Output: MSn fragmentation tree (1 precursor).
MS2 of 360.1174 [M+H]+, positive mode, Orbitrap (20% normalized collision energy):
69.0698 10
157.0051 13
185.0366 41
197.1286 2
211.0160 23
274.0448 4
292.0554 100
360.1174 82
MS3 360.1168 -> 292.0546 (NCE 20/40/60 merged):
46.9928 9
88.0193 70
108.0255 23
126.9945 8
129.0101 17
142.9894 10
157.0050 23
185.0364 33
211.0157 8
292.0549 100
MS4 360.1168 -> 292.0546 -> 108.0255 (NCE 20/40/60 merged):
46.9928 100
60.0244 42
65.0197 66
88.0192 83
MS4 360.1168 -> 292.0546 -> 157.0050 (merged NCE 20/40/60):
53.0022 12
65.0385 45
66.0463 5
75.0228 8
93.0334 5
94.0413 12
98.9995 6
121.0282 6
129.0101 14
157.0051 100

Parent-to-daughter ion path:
C17H21ClF2NO3+ -(C5H8)-> C12H13ClF2NO3+ -(C9H9ClO2)-> C3H4F2NO+
C17H21ClF2NO3+ -(C5H8)-> C12H13ClF2NO3+ -(C5H7F2NO)-> C7H6ClO2+
1. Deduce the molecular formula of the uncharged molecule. C17H20ClF2NO3
2. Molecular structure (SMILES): O=C(c1cc(Cl)c2c(c1)OCCCO2)N(CC(F)F)CC1CCC1
